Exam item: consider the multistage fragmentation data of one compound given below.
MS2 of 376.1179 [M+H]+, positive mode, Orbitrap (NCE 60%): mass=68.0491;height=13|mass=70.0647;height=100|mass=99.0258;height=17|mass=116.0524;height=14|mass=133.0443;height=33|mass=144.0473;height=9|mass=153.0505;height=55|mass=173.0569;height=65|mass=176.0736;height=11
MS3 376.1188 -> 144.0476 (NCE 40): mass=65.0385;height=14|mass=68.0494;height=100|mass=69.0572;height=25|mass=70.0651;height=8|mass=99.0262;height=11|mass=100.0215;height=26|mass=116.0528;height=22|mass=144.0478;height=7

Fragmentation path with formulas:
C17H21F3NO3S+ -(C11H11F3O2)-> C6H10NOS+
Give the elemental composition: C17H20F3NO3S. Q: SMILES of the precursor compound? COC(=O)CSC1CCN(C(=O)CCc2ccc(C(F)(F)F)cc2)C1.
